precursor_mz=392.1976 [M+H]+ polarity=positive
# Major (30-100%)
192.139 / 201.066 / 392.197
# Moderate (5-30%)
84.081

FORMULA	C23H25N3O3
FRAGMENTS	201.066 C11H9N2O2+, 192.139 C12H18NO+, 84.081 C5H10N+
DIAGNOSTIC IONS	84.081 = tetrahydropyridinium (piperidine type)
GROUPS	amide; benzene ring; piperidine; pyrimidine
SMILES	Cc1ccc(OC2CCN(C(=O)CCc3nc4ccccc4c(=O)[nH]3)CC2)cc1
INSTRUMENT	Bruker timsTOF Pro 2
COLLISION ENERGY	20 eV
CCS	201.3
